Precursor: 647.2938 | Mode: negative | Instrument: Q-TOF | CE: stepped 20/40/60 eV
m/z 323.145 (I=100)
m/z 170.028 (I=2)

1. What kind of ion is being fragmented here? [2M-H]-
2. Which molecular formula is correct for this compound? C16H24N2O3S
3. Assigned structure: Cc1ccc(S(N)(=O)=O)c(C(=O)NC2CCC(C)(C)CC2)c1
